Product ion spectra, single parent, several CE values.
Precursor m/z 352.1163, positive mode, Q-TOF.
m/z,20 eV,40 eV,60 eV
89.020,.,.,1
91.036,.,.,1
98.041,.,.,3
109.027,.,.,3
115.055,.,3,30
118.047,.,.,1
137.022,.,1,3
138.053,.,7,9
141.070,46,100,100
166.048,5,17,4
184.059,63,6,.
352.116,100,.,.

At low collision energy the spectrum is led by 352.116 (C18H17F3NO3+); at high energy, 141.070 (C11H9+) takes over.
ADDUCT: [M+H]+
FRAGMENTS: 184.059 C6H9F3NO2+; 166.048 C6H7F3NO+; 141.070 C11H9+
FORMULA: C18H16F3NO3
SMILES: O=C(O)C1CN(C(=O)Cc2cccc3ccccc23)CC1C(F)(F)F
